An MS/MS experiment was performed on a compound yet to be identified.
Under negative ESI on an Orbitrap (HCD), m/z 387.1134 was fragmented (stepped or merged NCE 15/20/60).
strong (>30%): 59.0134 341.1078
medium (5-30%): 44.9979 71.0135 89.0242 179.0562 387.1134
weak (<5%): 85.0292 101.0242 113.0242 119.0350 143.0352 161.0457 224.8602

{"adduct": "[M+HCOO]-", "formula": "C12H22O11", "name": "trehalose", "smiles": "OCC1OC(OC2OC(CO)C(O)C(O)C2O)C(O)C(O)C1O", "reported_from": "Caenorhabditis elegans, Streptomyces coelicolor, Streptomyces albidoflavus, Phellinus igniarius and others"}
